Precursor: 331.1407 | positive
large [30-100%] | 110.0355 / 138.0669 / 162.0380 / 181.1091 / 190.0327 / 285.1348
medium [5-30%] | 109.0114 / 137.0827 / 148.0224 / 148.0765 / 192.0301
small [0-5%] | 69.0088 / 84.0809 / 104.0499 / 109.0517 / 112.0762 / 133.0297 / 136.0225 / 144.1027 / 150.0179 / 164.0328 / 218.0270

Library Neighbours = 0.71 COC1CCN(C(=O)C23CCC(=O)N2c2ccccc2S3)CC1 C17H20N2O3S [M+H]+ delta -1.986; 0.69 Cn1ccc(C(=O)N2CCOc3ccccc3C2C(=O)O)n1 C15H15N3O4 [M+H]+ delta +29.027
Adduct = [M+H]+
Neutral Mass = 330.1328
Formula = C16H18N4O4
Groups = carboxylic acid; amide; benzene ring
Smiles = CCn1nc(C)c(C(=O)N2CCOc3ccccc3C2C(=O)O)n1
Name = 4-(2-ethyl-5-methyl-2H-1,2,3-triazole-4-carbonyl)-2,3,4,5-tetrahydro-1,4-benzoxazepine-5-carboxylic acid
Instrument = Bruker timsTOF Pro 2
Collision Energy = 20/40/60 eV combined
Ccs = 173.9
